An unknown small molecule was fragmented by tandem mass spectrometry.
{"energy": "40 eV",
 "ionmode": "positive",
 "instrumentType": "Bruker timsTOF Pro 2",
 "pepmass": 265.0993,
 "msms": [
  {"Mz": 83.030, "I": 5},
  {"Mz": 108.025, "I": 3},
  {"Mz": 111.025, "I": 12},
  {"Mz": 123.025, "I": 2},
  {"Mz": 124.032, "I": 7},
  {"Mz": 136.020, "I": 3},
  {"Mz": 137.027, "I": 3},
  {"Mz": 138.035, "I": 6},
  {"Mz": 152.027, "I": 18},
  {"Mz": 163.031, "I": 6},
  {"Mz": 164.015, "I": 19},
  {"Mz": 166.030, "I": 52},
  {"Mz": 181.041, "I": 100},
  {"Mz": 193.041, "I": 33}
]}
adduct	[M+H]+
precursor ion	C13H14FN2O3+
fragments	193.041 C9H6FN2O2+; 181.041 C8H6FN2O2+; 164.015 C8H3FNO2+
formula	C13H13FN2O3
rdbe	8
smiles	O=c1c2c(F)ccc(O)c2cnn1C1CCOCC1
name	8-fluoro-5-hydroxy-2-(oxan-4-yl)-1,2-dihydrophthalazin-1-one
